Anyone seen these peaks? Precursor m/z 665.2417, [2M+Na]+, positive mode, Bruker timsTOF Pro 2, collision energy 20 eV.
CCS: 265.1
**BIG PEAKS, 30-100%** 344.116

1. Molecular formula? C14H19N5O2S
